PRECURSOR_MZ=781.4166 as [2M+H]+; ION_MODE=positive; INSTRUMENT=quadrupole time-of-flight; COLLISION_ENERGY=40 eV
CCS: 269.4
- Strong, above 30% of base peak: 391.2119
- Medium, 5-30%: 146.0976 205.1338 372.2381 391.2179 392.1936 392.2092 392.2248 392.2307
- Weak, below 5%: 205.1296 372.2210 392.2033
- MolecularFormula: C23H26N4O2
- Precursor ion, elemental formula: C46H53N8O4+
- Major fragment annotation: 391.2119 C23H27N4O2+, 205.1338 C12H17N2O+, 146.0976 C10H12N+
- Rings/DBs: 13
- Structure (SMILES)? Cc1cccc2[nH]c(CCC(=O)N(C)C3CCCN(c4ccccc4)C3=O)nc12
- Name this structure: N-methyl-3-(4-methyl-1H-1,3-benzodiazol-2-yl)-N-(2-oxo-1-phenylpiperidin-3-yl)propanamide
